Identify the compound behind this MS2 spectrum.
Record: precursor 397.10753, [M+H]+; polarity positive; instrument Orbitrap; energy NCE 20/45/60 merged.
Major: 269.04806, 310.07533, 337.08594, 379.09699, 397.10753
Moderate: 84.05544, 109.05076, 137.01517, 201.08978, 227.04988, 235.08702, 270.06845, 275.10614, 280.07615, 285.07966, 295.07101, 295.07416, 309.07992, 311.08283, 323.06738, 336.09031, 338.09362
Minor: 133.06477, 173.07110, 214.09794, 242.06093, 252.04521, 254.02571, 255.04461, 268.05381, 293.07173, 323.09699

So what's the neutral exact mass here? 396.0989
Formula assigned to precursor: C20H18ClN4O3+
Formula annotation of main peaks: 379.09699 C20H16ClN4O2+, 337.08594 C18H14ClN4O+, 336.09031 C19H15ClN3O+, 310.07533 C17H13ClN3O+, 295.07416 C16H12ClN4+, 270.06845 C16H13ClNO+, 173.07110 C10H9N2O+, 84.05544 C3H6N3+
What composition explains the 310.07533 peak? C17H13ClN3O+
Losses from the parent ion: H2O (water) to 379.09699; C2H4O2 (acetic acid) to 337.08594
What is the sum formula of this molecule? C20H17ClN4O3
What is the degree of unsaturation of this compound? 14
Identify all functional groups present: carboxylic acid; methoxy; benzene ring; aryl chloride
Resolved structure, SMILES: COc1ccc2c(c1)C(c1ccc(Cl)cc1)=NC(CC(=O)O)c1nnc(C)n1-2
What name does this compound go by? I-BET762 carboxylic acid
